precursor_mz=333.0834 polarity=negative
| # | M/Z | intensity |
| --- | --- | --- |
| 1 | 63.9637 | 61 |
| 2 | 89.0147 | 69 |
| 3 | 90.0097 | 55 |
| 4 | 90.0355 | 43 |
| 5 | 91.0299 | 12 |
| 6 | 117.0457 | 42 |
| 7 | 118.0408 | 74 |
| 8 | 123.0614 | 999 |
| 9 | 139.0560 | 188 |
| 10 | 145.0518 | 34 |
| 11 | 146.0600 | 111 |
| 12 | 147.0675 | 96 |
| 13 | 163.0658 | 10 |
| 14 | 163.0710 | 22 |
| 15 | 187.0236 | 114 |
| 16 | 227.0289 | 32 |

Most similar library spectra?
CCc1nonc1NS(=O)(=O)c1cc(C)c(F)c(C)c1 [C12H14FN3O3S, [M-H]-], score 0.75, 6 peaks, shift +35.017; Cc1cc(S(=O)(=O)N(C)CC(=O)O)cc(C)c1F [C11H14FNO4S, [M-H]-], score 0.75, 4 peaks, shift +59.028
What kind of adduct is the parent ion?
[M-H]-
Give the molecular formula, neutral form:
C15H15FN4O2S
Functional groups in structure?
nitrile; sulfonamide; benzene ring; pyrazole; aryl fluoride
Any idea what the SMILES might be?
Cc1cc(S(=O)(=O)Nc2[nH]nc(C3CC3)c2C#N)cc(C)c1F
Instrument:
Bruker timsTOF Pro 2
Collision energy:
60 eV
CCS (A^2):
178.2
